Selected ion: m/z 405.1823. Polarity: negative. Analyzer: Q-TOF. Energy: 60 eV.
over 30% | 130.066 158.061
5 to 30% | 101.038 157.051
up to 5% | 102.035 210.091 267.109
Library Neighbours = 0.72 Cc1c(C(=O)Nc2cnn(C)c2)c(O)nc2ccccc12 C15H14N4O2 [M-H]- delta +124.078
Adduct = [M+HCOO]-
Neutral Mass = 360.1838
Candidate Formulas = C23H24N2O2 (+0.9 ppm), C14H30ClFN2O5 (+3.8 ppm), C10H29ClN8O2S (+5.1 ppm), C16H29FN4S2 (+6.5 ppm), C20H25F5 (-9.8 ppm); 57 CHNOPSFCl formulas within 10 ppm
Formula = C23H24N2O2
Fragments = 158.061 C10H8NO-; 130.066 C9H8N-; 101.038 C8H5-
Smiles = Cc1cccc(C2(NC(=O)c3cn(C)c(=O)c4ccccc34)CCCC2)c1
Name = 2-methyl-N-[1-(3-methylphenyl)cyclopentyl]-1-oxo-1,2-dihydroisoquinoline-4-carboxamide
